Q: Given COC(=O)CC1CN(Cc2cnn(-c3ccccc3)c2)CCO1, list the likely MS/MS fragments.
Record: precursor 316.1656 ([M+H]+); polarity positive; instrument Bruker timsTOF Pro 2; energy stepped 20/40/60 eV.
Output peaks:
**s, 30-100%** 157.0767 [C10H9N2+]
**m, 5-30%** 77.0396 [C6H5+] / 128.0502 [C9H6N+] / 130.0658
**w, 0-5%** 103.0550 / 104.0501 [C7H6N+] / 117.0580 [C8H7N+] / 142.0531 [C9H6N2+]
Ion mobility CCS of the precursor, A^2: 181.4
